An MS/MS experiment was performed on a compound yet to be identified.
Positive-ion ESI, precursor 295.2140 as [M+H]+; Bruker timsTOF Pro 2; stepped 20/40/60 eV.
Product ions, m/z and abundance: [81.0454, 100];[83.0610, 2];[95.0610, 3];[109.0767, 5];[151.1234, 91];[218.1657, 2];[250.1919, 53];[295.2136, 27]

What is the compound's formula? C15H26N4O2
SMILES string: CCC(CC)n1ccc(CN2CC(OC)CC2C(N)=O)n1
